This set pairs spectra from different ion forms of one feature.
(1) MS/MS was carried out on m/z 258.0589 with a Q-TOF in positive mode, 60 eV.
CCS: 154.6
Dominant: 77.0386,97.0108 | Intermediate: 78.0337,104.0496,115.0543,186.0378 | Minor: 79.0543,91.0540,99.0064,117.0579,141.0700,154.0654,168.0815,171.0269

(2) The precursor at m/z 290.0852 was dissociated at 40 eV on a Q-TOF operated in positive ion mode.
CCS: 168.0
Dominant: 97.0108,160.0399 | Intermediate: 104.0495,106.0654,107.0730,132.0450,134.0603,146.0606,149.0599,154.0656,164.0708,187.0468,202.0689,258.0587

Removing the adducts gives 289.0778 from 258.0589 as [M+H-CH3OH]+, 289.0779 from 290.0852 as [M+H]+.
1. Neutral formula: C15H15NO3S
2. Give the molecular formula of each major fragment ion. from the [M+H-CH3OH]+ precursor, 186.0378 C11H8NS+; 117.0579 C8H7N+; 104.0496 C7H6N+; 97.0108 C5H5S+; 77.0386 C6H5+
3. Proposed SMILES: COC(=O)c1ccc(C)c(NC(=O)Cc2ccsc2)c1
